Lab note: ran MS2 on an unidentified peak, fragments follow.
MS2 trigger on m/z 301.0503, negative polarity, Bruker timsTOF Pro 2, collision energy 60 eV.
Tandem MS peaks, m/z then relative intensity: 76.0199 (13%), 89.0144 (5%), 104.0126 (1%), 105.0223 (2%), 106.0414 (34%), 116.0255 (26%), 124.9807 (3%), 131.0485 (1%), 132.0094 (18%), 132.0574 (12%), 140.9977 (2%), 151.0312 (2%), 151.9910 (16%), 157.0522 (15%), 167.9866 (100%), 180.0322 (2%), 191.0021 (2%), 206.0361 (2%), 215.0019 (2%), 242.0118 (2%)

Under [M-H]-, neutral M equals 301.0503 + 1.0073 = 302.0576 Da.
Within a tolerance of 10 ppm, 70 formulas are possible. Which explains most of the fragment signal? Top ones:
C9H8F2N6O4 +0.2 ppm, 99%
C14H11ClN4O2 +1.7 ppm, 100%
C13H11N4O3P +2.3 ppm, 100%
C12H10N6O2S -3.4 ppm, 100%
C9H12Cl2N8 +4.6 ppm, 99%
Fragment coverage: C14H11ClN4O2 equals C13H11N4O3P. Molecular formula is C14H11ClN4O2 (+1.7 ppm, RDBE 11).
Assigned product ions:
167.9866 C7H3ClNO2-, loss of C7H7N3
157.0522 C8H5N4-, loss of C6H5ClO2
151.9910 C7H3ClNO-, loss of C7H7N3O
132.0094 C7H2NO2-, loss of C7H8ClN3
116.0255 C6H2N3-, loss of C8H8ClNO2
Cleaved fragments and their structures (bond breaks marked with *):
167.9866 *C(=O)Nc1cccc(Cl)c1O
151.9910 *C(=O)Nc1cccc(Cl)c1*
132.0094 *C(=O)Nc1cccc(*)c1O
116.0255 *c1cnc2n[nH]c(*)c2c1
Name: N-(3-chloro-2-hydroxyphenyl)-3-methyl-2H-pyrazolo[3,4-b]pyridine-5-carboxamide; Formula: C14H11ClN4O2; SMILES: Cc1[nH]nc2ncc(C(=O)Nc3cccc(Cl)c3O)cc12
